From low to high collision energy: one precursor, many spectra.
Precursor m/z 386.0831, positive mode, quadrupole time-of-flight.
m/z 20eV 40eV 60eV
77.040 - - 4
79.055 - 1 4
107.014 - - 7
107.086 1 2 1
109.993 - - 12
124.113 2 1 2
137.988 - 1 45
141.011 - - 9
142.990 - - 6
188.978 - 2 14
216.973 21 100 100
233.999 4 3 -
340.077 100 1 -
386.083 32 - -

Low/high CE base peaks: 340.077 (C16H19ClNO3S+) / 216.973 (C8H6ClO3S+).
How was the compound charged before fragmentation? [M+H]+. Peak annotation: 340.077 C16H19ClNO3S+, 216.973 C8H6ClO3S+, 188.978 C7H6ClO2S+. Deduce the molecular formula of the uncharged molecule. C17H20ClNO5S. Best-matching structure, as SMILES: CS(=O)(=O)c1ccc(Cl)c(C(=O)N2C(C(=O)O)CC3CCCCC32)c1.
